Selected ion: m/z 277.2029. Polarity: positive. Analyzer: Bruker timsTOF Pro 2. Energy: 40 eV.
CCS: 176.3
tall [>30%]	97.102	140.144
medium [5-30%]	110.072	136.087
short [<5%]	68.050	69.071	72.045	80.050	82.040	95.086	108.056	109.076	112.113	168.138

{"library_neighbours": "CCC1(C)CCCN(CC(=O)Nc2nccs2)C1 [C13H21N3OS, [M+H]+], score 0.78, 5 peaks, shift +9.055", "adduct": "[M+H]+", "candidate_formulas": "C15H24N4O (+2.2 ppm), C15H32S2 (+3.9 ppm), C14H29ClN2O (-4.4 ppm), C14H28O5 (+7.1 ppm), C8H21FN10 (+7.8 ppm); 8 CHNOPSFCl formulas within 10 ppm", "formula": "C15H24N4O", "precursor_ion": "C15H25N4O+", "fragments": "140.144 C9H18N+, 136.087 C7H10N3+, 110.072 C5H8N3+, 97.102 C7H13+, 95.086 C7H11+", "groups": "amide", "smiles": "C1(CNC(=O)C(C)n2cc(C3CC3)nn2)CCCCC1"}
